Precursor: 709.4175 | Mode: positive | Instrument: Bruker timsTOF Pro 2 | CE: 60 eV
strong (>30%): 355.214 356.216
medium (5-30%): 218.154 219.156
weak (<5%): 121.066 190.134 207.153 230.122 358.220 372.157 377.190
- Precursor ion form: [2M+H]+
- Molecular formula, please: C20H26N4O2
- Which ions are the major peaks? 355.214 C20H27N4O2+; 218.154 C14H20NO+; 121.066 C8H9O+
- What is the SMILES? COc1ccccc1C1CCC(C)CN1C(=O)C1CCc2nncn2C1
